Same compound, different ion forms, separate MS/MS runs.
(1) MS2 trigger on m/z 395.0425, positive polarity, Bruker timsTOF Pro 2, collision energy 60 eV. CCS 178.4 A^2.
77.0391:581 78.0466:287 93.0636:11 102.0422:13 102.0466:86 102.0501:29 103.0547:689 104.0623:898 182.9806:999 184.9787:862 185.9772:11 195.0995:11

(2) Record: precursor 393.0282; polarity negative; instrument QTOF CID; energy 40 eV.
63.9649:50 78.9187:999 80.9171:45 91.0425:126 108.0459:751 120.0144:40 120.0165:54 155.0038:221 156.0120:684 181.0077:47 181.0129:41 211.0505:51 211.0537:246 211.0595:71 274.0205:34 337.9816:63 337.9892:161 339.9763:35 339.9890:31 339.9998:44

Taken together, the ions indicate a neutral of 394.0352 from 395.0425 as [M+H]+; 394.0355 from 393.0282 as [M-H]-.
FORMULA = C17H19BrN2O2S
FRAGMENTS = from the [M+H]+ precursor, 182.9806 C8H8Br+; 104.0623 C8H8+; 103.0547 C8H7+; 78.0466 C6H6+; 77.0391 C6H5+
SMILES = Cc1ccc(CNc2cccc(S(=O)(=O)NC3CC3)c2)cc1Br
